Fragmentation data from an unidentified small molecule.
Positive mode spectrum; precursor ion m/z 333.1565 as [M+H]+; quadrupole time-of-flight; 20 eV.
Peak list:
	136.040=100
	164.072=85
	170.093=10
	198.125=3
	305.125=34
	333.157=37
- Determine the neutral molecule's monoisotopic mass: 332.1485
- What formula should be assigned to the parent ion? C16H21N4O4+
- Assign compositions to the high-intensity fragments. 305.125 C14H17N4O4+, 170.093 C7H12N3O2+, 164.072 C9H10NO2+, 136.040 C7H6NO2+
- Formula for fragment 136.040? C7H6NO2+
- What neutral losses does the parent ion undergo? C2H4 (ethylene) to 305.125
- Assigned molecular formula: C16H20N4O4
- RDBE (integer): 9
- Substructure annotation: amide, imide, urea, pyridine, piperidine
- Inferred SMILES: CCOc1nccc(C)c1C(=O)N1CCCC2(C1)NC(=O)NC2=O
- What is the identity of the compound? 7-(2-ethoxy-4-methylpyridine-3-carbonyl)-1,3,7-triazaspiro[4.5]decane-2,4-dione
